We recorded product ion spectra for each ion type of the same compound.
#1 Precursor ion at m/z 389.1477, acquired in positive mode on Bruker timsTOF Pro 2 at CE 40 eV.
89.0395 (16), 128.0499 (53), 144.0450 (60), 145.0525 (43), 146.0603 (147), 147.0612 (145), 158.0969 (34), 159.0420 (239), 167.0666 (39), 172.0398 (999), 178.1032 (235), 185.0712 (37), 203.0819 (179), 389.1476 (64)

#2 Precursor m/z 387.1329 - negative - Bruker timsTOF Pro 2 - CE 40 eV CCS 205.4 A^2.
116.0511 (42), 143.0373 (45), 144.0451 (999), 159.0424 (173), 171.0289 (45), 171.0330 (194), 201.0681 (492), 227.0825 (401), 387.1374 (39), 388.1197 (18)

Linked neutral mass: 388.1404 from 389.1477 as [M+H]+, 388.1402 from 387.1329 as [M-H]-
MolecularFormula: C21H19F3N2O2. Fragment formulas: from the [M+H]+ precursor, 203.0819 C11H11N2O2+; 178.1032 C11H13FN+; 172.0398 C10H6NO2+; 159.0420 C8H6F3+; 146.0603 C9H8NO+. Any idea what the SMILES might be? CC(Cc1ccccc1C(F)(F)F)N(C)C(=O)c1c[nH]c(=O)c2ccccc12.
